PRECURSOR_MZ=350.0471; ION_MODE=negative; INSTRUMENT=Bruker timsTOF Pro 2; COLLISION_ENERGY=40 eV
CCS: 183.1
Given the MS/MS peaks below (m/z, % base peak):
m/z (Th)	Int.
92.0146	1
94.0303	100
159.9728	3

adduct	[M-H]-
neutral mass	351.0541
formula	C16H15Cl2N3O2
rdbe	10
smiles	C1(NC(=O)c2cccc(=O)[nH]2)CCN(c2ccc(Cl)cc2Cl)C1
name	N-[1-(2,4-dichlorophenyl)pyrrolidin-3-yl]-6-oxo-1,6-dihydropyridine-2-carboxamide
